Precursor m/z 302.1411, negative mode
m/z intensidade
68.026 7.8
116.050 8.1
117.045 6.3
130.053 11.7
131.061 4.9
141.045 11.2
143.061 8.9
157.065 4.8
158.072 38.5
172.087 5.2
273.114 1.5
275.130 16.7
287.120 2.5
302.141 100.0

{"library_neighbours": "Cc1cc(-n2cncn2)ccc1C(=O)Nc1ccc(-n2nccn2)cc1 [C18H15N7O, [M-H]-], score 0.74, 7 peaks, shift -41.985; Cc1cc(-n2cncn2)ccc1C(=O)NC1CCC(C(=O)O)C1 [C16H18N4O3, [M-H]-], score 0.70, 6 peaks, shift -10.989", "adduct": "[M-H]-", "formula": "C18H17N5", "fragments": "275.130 C17H15N4-, 158.072 C9H8N3-, 143.061 C9H7N2-, 141.045 C9H5N2-, 130.053 C8H6N2-", "neutral_losses": "CHN (hydrogen cyanide) to 275.130", "smiles": "Cc1cc(CNc2cccc(C#N)c2C)ccc1-n1cncn1", "name": "2-methyl-3-({[3-methyl-4-(1H-1,2,4-triazol-1-yl)phenyl]methyl}amino)benzonitrile", "instrument": "Bruker timsTOF Pro 2", "collision_energy": "20/40/60 eV combined", "ccs": "178.5"}
